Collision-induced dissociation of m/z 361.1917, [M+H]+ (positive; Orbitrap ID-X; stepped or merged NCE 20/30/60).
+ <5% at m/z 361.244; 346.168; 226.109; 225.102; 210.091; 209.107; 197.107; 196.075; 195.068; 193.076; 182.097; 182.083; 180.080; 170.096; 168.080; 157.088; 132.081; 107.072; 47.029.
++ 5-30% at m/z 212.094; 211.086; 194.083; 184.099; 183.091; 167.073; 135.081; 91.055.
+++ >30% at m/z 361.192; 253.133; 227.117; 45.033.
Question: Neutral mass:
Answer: 360.1849
Question: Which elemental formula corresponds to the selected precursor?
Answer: C20H26FN2O3+
Question: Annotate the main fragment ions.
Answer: 253.133 C16H17N2O+; 227.117 C14H15N2O+; 45.033 C2H5O+
Question: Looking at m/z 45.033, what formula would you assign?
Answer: C2H5O+
Question: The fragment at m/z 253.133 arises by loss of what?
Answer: C4H9FO2
Question: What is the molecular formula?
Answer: C20H25FN2O3
Question: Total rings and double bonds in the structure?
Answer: 9
Question: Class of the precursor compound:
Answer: Benzene and substituted derivatives / Styrenes
Question: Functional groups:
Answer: aniline nitrogen, benzene ring, pyridine
Question: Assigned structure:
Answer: CNc1ccc(C=Cc2ccc(OCCOCCOCCF)nc2)cc1
Question: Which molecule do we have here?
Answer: Flobetapir
